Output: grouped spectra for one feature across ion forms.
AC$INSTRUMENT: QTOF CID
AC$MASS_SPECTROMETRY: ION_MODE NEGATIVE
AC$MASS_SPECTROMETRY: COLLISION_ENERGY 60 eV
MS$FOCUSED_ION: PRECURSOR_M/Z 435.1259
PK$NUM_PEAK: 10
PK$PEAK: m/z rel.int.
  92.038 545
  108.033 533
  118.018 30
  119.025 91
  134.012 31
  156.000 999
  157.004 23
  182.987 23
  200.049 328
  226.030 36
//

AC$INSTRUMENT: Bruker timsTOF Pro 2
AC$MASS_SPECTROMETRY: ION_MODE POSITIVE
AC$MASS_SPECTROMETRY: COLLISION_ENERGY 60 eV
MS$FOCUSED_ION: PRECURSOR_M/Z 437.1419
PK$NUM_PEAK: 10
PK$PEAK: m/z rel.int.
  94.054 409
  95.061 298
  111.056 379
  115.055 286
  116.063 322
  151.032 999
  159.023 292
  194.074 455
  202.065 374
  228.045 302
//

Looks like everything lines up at 436.1332 from 435.1259 as [M-H]-, 436.1346 from 437.1419 as [M+H]+ neutral.
- Molecular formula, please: C20H25ClN4O3S
- Top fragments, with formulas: from the [M+H]+ precursor, 116.063 C9H8+, 115.055 C9H7+, 111.056 C5H7N2O+, 95.061 C5H7N2+, 94.054 C5H6N2+
- Translate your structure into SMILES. C1CN(C(=O)Nc2ccc(S(=O)(=O)N(C)C)cn2)C(C)(C)C1c1cccc(Cl)c1
